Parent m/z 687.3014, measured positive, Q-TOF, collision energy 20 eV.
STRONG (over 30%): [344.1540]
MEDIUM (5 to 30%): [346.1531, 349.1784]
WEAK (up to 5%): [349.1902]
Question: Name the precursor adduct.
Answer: [2M+H]+
Question: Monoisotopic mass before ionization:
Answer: 343.1467
Question: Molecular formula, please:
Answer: C17H21N5OS
Question: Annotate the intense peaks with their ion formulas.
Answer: 344.1540 C17H22N5OS+
Question: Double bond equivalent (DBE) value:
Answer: 10
